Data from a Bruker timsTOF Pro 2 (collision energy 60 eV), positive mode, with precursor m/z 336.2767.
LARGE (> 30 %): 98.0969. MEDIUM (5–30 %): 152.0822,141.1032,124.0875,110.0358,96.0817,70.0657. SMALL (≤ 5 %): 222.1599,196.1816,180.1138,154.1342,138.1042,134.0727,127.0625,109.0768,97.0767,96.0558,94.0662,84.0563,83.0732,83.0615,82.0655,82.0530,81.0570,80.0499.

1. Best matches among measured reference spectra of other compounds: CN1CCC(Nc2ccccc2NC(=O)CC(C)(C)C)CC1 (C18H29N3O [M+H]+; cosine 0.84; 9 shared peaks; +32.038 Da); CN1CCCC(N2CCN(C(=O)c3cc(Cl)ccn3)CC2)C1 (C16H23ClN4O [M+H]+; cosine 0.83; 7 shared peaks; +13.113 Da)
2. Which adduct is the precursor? [M+H]+
3. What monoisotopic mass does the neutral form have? 335.2685
4. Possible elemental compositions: C15H34FN5O2 (-0.7 ppm), C18H33N5O (+2.7 ppm), C17H37NO5 (+6.7 ppm); 6 CHNOPSFCl formulas within 10 ppm
5. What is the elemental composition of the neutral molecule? C18H33N5O
6. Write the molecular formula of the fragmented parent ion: C18H34N5O+
7. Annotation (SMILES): CC(C)CCn1ncc(NC(=O)NC2CCN(C)CC2)c1C(C)C
